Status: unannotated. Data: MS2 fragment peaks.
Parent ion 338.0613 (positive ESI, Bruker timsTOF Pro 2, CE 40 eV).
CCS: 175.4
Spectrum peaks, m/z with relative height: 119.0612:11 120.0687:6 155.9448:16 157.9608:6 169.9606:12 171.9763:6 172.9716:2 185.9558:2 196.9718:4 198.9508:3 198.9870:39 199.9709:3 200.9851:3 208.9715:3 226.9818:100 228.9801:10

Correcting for [M+H]+, the parent compound comes out at 338.0613 - 1.0073 = 337.0540 Da.
The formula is C13H16BrN5O (+0.6 ppm, RDBE 8).
Proposed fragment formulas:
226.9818 C8H8BrN2O+, loss of C5H9N3
198.9870 C7H8BrN2+, loss of C6H9N3O
196.9718 C7H6BrN2+, loss of C6H11N3O
169.9606 C6H5BrN+, loss of C7H12N4O
157.9608 C5H5BrN+, loss of C8H12N4O
155.9448 C5H3BrN+, loss of C8H14N4O
120.0687 C7H8N2+, loss of C6H9BrN3O
119.0612 C7H7N2+, loss of C6H10BrN3O
In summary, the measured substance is CCn1cc(NC(=O)c2cc(Br)cnc2N(C)C)cn1, of composition C13H16BrN5O.
Be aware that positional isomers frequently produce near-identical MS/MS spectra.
